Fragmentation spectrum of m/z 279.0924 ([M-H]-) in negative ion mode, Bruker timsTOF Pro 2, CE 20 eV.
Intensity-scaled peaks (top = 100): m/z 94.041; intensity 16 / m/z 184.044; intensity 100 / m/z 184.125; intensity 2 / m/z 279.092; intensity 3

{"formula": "C12H16N4O2S", "groups": "sulfonamide, benzene ring", "smiles": "Cc1ccc(S(=O)(=O)NC(C)c2nc[nH]n2)cc1C"}
